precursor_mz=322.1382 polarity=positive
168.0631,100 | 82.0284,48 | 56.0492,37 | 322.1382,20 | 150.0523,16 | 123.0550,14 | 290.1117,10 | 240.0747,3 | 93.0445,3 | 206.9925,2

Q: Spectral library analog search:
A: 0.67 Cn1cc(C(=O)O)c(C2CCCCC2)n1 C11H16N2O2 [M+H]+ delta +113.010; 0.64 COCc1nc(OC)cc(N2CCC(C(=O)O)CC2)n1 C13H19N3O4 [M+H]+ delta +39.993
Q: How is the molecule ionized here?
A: [M+H]+
Q: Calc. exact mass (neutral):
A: 321.1300
Q: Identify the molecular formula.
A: C13H18F3N3O3
Q: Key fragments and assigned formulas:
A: 290.1117 C12H15F3N3O2+; 240.0747 C11H9F3N3+; 168.0631 C6H9F3NO+; 150.0523 C6H7F3N+; 123.0550 C6H7N2O+; 56.0492 C3H6N+
Q: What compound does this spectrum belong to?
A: 1-[6-methoxy-2-(methoxymethyl)pyrimidin-4-yl]-4-(trifluoromethyl)piperidin-4-ol
Q: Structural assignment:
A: COCc1nc(OC)cc(N2CCC(O)(C(F)(F)F)CC2)n1
Q: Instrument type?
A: Orbitrap ID-X
Q: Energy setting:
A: 45% (normalized)
